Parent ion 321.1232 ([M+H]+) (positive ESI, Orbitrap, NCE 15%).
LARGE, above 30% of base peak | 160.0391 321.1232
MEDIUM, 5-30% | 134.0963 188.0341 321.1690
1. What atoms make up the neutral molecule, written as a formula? C19H16N2O3
2. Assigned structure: O=C1c2ccccc2C(=O)N1CC(=O)N1CCCc2ccccc21
